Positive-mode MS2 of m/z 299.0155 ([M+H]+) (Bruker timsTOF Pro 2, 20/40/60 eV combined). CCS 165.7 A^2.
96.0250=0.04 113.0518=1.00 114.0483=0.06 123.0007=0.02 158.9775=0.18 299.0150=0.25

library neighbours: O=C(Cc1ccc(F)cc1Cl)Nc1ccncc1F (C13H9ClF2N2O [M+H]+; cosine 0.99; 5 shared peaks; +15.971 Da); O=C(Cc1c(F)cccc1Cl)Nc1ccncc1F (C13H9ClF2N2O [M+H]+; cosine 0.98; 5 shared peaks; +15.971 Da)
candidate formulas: C9H12FO6PS (+2.0 ppm), C13H9Cl2FN2O (+2.1 ppm), C11H5ClF2N4O2 (+4.4 ppm), C8H11ClF4O3S (+9.6 ppm); 77 CHNOPSFCl formulas within 10 ppm
formula: C13H9Cl2FN2O
groups: amide, benzene ring, pyridine, aryl fluoride, aryl chloride
smiles: O=C(Cc1ccc(Cl)cc1Cl)Nc1ccncc1F
